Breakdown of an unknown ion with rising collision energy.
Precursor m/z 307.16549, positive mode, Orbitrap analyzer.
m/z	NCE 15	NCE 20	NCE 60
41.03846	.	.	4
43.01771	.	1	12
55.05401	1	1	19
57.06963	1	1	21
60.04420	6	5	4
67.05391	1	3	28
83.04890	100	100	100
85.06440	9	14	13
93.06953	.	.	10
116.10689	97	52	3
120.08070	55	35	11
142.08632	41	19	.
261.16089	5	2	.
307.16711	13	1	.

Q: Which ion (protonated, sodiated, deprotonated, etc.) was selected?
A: [M+H]+
Q: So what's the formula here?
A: C16H22N2O4
Q: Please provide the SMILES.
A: c1cc(C)cc(C(NC(=O)N(C)C2CCOCC2)C(=O)O)c1
